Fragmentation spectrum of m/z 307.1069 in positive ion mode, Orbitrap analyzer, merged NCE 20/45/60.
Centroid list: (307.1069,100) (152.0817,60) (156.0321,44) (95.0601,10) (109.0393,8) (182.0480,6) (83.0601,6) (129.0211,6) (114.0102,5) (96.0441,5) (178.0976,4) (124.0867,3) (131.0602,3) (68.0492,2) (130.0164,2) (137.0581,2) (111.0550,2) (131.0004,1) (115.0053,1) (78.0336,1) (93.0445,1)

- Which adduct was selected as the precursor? [M+H]+
- Determine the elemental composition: C13H15ClN6O
- Putative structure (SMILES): COc1ccnc(N2CCN(c3ncc(Cl)cn3)CC2)n1
